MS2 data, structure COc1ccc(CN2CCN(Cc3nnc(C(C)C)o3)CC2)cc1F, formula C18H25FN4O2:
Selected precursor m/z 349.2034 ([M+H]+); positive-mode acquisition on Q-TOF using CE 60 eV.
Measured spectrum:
139.056   1.000 (C8H8FO+); 77.038   0.159 (C6H5+); 105.034   0.121 (C7H5O+)
96.037   0.059 (C6H5F+); 109.045   0.048 (C7H6F+); 124.032   0.036
91.054   0.032 (C7H7+); 99.092   0.025 (C5H11N2+)
CCS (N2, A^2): 184.3
